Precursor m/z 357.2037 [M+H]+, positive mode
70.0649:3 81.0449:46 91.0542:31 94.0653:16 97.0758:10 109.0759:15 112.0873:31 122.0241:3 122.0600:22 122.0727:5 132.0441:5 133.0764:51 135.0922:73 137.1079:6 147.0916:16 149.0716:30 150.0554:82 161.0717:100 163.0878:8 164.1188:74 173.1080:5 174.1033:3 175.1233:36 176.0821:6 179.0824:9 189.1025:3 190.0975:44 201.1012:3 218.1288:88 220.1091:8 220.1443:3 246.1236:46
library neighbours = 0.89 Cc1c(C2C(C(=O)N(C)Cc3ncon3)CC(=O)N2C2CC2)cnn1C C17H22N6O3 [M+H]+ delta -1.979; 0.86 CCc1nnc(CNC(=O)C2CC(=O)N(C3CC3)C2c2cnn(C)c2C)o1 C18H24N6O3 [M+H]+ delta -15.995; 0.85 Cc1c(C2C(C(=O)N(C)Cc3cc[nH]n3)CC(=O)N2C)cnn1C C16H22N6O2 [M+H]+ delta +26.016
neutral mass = 356.1961
formula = C18H24N6O2
smiles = Cc1c(C2C(C(=O)N(C)Cc3cc[nH]n3)CC(=O)N2C2CC2)cnn1C
instrument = Bruker timsTOF Pro 2
collision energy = 40 eV
ccs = 181.2
